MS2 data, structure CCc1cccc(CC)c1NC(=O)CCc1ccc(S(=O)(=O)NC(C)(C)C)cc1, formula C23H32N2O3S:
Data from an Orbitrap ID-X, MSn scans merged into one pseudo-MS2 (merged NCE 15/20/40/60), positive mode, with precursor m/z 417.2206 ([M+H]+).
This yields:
mz[361.1574] = 100 = C19H25N2O3S+
mz[344.1310] = 36 = C19H22NO3S+
mz[148.1118] = 28 = C10H14N+
mz[296.1644] = 24
mz[120.0806] = 13 = C8H10N+
mz[280.1695] = 13 = C19H22NO+
mz[176.1069] = 12 = C11H14NO+
mz[122.0962] = 12 = C8H12N+
mz[105.0697] = 12 = C8H9+
mz[121.0646] = 11
mz[91.0540] = 7 = C7H7+
mz[134.0962] = 7 = C9H12N+
mz[158.0962] = 7 = C11H12N+
mz[94.0650] = 5
mz[119.0727] = 5 = C8H9N+
mz[238.1590] = 5 = C17H20N+
